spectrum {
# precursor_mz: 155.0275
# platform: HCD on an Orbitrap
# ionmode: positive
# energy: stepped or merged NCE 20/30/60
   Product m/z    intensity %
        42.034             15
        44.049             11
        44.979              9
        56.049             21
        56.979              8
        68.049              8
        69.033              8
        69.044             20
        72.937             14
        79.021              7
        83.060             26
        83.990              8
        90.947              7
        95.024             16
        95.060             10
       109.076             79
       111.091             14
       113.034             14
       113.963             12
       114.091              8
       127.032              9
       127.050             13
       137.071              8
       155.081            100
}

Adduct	[M+H-H2O]+
Neutral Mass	172.0306
Candidate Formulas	C4H2F2N6 (-0.7 ppm), C6H8N2O2S (+0.8 ppm), C5H10ClFO3 (+3.1 ppm), C4H10FO4P (+4.2 ppm)
Formula	C6H8N2O2S
Fragments	127.032 C5H7N2S+, 83.990 C3H2NS+, 44.049 C2H6N+, 42.034 C2H4N+
Smiles	CCNc1nc(C(=O)O)cs1
